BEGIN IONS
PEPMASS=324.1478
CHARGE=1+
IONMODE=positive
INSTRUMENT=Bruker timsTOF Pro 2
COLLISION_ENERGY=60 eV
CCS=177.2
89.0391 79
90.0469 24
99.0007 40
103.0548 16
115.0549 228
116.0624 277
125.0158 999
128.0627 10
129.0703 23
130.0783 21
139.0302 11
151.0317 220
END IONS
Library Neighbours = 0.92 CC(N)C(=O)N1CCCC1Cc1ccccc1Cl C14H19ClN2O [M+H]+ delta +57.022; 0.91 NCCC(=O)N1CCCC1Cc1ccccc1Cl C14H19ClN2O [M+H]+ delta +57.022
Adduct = [M+H]+
Formula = C16H22ClN3O2
Fragments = 151.0317 C9H8Cl+; 125.0158 C7H6Cl+; 116.0624 C9H8+; 115.0549 C9H7+; 89.0391 C7H5+
Smiles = NC(=O)NCCC(=O)N1CCCCCC1c1ccc(Cl)cc1
